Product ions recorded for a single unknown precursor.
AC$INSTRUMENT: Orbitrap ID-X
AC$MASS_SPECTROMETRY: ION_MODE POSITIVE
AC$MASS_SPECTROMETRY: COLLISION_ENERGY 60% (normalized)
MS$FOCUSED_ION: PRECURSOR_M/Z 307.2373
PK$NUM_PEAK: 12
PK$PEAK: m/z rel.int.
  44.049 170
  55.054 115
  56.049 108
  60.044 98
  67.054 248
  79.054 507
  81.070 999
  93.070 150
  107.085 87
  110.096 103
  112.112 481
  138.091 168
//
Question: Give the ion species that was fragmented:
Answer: [M+H-H2O]+
Question: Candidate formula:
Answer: C18H32N2O3
Question: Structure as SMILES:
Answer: CN(CC1(O)CCCC1)C(=O)NC1CCOC2(CCCCC2)C1
